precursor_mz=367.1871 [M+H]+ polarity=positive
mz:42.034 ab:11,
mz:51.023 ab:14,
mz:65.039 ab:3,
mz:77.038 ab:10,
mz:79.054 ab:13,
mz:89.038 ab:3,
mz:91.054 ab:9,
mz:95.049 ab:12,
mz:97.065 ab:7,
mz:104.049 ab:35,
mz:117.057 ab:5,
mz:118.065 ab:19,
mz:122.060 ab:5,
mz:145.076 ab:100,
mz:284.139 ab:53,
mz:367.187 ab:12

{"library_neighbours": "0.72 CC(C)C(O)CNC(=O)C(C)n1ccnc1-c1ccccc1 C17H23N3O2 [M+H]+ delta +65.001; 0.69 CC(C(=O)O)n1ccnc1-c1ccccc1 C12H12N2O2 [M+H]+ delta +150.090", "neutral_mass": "366.1804", "formula": "C19H22N6O2", "precursor_ion": "C19H23N6O2+", "smiles": "C1(NC(=O)c2ncnn2C)CC(Cn2ccnc2-c2ccccc2)CC1O", "instrument": "Orbitrap ID-X, MSn scans merged into one pseudo-MS2", "collision_energy": "NCE 20/40/45/60 merged"}
